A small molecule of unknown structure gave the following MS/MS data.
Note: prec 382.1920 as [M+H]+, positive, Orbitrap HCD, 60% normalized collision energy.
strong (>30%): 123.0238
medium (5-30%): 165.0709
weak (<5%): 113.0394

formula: C22H24FN3O2
groups: ketone, tertiary amine, benzene ring, piperidine, imidazole, aryl fluoride
smiles: O=C(CCCN1CCC(n2c(=O)[nH]c3ccccc32)CC1)c1ccc(F)cc1
name: Benperidol
